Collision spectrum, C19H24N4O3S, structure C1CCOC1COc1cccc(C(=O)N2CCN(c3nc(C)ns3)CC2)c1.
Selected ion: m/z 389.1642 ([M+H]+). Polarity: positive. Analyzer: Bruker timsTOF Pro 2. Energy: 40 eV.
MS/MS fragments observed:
> 30 %: 121.0286 [C7H5O2+]; 205.0862 [C12H13O3+]. 5–30 %: 93.0340 [C6H5O+]. ≤ 5 %: 133.0649 [C9H9O+]; 190.0867 [C11H12NO2+]; 274.1441 [C16H20NO3+].
